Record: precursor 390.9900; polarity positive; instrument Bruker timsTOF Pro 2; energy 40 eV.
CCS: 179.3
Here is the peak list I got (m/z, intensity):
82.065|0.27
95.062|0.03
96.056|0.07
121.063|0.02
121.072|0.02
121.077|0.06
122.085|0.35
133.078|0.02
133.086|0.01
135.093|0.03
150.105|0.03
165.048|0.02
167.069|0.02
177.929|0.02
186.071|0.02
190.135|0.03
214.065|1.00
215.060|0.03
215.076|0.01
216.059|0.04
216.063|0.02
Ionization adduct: [M+H]+
Molecular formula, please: C12H15BrN4O2S2
Label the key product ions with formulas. 214.065 C8H12N3O2S+, 122.085 C7H10N2+, 121.077 C7H9N2+, 82.065 C5H8N+
Compound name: 5-bromo-N-({5H,6H,7H,8H-imidazo[1,2-a]pyridin-6-yl}methyl)-4-methyl-1,3-thiazole-2-sulfonamide
Best-matching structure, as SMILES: c1(Br)sc(S(=O)(=O)NCC2CCc3nccn3C2)nc1C
